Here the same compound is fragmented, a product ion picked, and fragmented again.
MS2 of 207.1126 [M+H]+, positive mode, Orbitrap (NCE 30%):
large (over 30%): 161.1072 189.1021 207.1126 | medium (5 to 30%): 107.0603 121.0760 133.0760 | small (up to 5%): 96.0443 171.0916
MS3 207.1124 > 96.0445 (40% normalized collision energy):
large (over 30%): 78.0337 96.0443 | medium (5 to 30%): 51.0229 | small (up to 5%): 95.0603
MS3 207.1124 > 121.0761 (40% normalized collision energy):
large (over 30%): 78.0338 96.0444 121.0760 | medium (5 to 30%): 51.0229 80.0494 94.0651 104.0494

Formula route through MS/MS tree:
C11H15N2O2+ -(C6H9NO)-> C5H6NO+
C11H15N2O2+ -(C4H6O2)-> C7H9N2+
Question: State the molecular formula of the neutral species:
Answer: C11H14N2O2
Question: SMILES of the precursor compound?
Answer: O=C(O)C1CCCN(c2ccccn2)C1
